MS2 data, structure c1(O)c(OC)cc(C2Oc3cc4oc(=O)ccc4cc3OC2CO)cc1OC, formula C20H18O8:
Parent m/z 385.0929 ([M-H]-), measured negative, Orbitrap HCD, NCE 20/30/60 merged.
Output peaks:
intense (30-100%)	176.0107 / 177.0185
moderate (5-30%)	148.0159 / 104.0262 / 133.0289
faint (0-5%)	385.0921 / 120.0210 / 105.0340
